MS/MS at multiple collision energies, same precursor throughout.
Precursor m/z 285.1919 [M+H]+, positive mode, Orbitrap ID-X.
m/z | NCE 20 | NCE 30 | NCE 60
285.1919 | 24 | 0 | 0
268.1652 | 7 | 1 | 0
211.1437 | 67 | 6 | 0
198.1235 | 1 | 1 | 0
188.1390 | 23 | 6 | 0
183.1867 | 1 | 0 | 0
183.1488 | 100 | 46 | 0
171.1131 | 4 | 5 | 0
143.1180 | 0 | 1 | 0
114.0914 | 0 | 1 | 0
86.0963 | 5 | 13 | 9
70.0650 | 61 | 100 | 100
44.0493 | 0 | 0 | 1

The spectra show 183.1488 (C10H19N2O+) as the strongest signal at low energy, with 70.0650 (C4H8N+) taking its place at high energy.
1. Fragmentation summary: 211.1437 C11H19N2O2+; 188.1390 C8H18N3O2+; 183.1488 C10H19N2O+; 86.0963 C5H12N+; 70.0650 C4H8N+
2. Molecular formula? C13H24N4O3
3. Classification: Carboxylic acids and derivatives / Amino acids, peptides, and analogues
4. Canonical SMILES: CC(C)CC(NC(=O)C1CCCN1)C(=O)NCC(N)=O
5. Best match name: Melanostatin
6. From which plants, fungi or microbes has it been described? Streptomyces clavifer
